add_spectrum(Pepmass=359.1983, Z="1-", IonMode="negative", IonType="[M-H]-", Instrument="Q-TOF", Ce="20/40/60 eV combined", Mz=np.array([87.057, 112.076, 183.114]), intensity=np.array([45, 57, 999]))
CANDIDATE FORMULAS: C13H28N8O2S (0.0 ppm), C20H28N2O4 (+1.9 ppm), C18H33FN2S2 (-3.7 ppm), C14H29N6O3P (+4.7 ppm), C23H30ClF (+9.9 ppm); 41 CHNOPSFCl formulas within 10 ppm
FORMULA: C20H28N2O4
FRAGMENTS: 183.114 C9H15N2O2-, 112.076 C6H10NO-, 87.057 C3H7N2O-
RDBE: 8
SMILES: COC(=O)CC(NC(=O)C(C)NC(=O)C1CCCC1)c1ccc(C)cc1
